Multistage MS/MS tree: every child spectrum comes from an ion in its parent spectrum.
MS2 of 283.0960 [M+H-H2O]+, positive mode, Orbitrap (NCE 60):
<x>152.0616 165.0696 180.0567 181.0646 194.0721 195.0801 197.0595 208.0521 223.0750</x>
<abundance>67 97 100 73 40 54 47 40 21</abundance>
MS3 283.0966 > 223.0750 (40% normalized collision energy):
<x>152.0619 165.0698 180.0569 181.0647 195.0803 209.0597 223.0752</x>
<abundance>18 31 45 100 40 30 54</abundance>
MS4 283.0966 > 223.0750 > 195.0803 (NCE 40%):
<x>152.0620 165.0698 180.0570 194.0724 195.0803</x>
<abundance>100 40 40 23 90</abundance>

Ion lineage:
C17H15O4+ -(C2H4O2)-> C15H11O2+ -(CO)-> C14H11O+
What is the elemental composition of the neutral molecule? C17H16O5. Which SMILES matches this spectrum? COc1cccc(C(O)C2OC(=O)c3ccccc32)c1OC.
